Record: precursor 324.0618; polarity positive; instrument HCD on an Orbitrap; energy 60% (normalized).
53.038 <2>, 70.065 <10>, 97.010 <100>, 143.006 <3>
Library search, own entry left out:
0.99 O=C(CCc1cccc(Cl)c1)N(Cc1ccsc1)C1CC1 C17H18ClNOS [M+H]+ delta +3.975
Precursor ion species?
[M+H]+
Which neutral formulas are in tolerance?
C9H14F4NO5P (-0.2 ppm), C16H15ClFNOS (-0.5 ppm), C8H10F5N3O5 (+1.4 ppm), C13H10FN3O6 (-2.6 ppm); 37 CHNOPSFCl formulas within 5 ppm
Neutral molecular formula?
C16H15ClFNOS
Which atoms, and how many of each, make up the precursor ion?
C16H16ClFNOS+
Best-matching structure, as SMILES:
O=C(Cc1c(F)cccc1Cl)N(Cc1ccsc1)C1CC1
